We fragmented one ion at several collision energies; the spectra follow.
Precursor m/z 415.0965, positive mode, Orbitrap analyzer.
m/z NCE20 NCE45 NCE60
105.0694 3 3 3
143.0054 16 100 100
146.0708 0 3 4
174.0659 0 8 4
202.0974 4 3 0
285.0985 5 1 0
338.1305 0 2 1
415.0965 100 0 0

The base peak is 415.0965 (C20H17ClFN4O3+) when the collision energy is low and 143.0054 (C7H5ClF+) when it is high.
{"adduct": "[M+H]+", "fragments": "143.0054 C7H5ClF+", "formula": "C20H16ClFN4O3", "smiles": "CCOc1ccc(-n2ccn3c(=O)n(Cc4c(F)cccc4Cl)nc3c2=O)cc1"}
